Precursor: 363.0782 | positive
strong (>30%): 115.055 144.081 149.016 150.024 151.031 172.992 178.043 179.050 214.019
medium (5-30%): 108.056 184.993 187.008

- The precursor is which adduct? [M+H]+
- What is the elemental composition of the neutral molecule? C17H16Cl2N4O
- Identify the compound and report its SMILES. Cn1cc(-c2cc(CN3CCc4cc(Cl)cc(Cl)c4C3)on2)cn1
- MS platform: Bruker timsTOF Pro 2
- Energy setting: 60 eV
- Collision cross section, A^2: 190.9
